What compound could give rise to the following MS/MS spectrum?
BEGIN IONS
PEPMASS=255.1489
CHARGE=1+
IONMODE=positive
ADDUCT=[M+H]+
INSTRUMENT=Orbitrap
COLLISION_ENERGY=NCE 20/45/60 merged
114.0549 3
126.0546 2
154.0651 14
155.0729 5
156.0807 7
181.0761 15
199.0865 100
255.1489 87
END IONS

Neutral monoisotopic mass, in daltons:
254.1419
Which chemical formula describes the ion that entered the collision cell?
C16H19N2O+
Dominant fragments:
199.0865 C12H11N2O+, 181.0761 C12H9N2+, 156.0807 C11H10N+, 155.0729 C11H9N+, 154.0651 C11H8N+
What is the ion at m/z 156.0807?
C11H10N+
Annotated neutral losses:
C4H8 (butene) to 199.0865
Predicted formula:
C16H18N2O
Double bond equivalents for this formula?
9
Detected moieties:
amide, benzene ring, pyridine
Give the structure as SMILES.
c1c(C(=O)NC(C)(C)C)cccc1-c1ccncc1
